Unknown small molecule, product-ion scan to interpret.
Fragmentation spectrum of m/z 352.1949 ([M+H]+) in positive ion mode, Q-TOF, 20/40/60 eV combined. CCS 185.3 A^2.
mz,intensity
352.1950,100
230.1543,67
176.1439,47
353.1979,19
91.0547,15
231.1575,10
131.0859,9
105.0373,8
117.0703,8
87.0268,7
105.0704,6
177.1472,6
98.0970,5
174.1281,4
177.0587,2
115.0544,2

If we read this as [M+H]+, the neutral should be 352.1949 - 1.0073 = 351.1876 Da.
Elemental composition C19H29NO3S (+2.3 ppm, RDBE 6), picked from 33 formulas within 10 ppm.
Top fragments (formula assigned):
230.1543 C15H20NO+, loss of C4H10O2S
176.1439 C12H18N+, loss of C7H12O3S
131.0859 C10H11+, loss of C9H19NO3S
117.0703 C9H9+, loss of C10H21NO3S
105.0704 C8H9+, loss of C11H21NO3S
105.0373 C4H9OS+, loss of C15H21NO2
98.0970 C6H12N+, loss of C13H18O3S
91.0547 C7H7+, loss of C12H23NO3S; benzyl/tropylium
87.0268 C4H7S+, loss of C15H23NO3
Conclusion: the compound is CC(C)CS(=O)(=O)CCC(=O)N1CCCC(c2ccccc2)CC1, formula C19H29NO3S.
